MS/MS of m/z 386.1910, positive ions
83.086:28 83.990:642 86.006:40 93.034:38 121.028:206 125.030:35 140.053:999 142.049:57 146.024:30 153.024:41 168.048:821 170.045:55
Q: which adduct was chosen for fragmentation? [M+H]+. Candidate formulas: C16H22F3N7O (-0.2 ppm), C21H27N3O2S (+3.4 ppm), C12H26F2N7O3P (+8.9 ppm), C23H28FNOS (-10.0 ppm); 72 CHNOPSFCl formulas within 10 ppm. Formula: C21H27N3O2S. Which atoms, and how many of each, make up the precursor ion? C21H28N3O2S+. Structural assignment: CC1CCN(C(=O)c2ccc(NC(=O)c3cnc(C(C)(C)C)s3)cc2)CC1. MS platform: Bruker timsTOF Pro 2. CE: 60 eV. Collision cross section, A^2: 210.5.
